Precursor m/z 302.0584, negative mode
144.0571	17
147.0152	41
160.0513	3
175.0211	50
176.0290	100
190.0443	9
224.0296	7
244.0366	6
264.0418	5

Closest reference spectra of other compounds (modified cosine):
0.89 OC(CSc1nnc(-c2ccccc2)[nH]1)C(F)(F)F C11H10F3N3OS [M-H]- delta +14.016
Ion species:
[M-H]-
So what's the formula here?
C12H12F3N3OS
What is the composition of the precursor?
C12H11F3N3OS-
Mass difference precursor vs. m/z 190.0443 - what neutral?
C3H3F3O
Annotation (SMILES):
OC(CSc1nnc(-c2ccccc2)[nH]1)CC(F)(F)F
Which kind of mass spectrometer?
Bruker timsTOF Pro 2
Collision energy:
40 eV
Collision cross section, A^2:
163.8
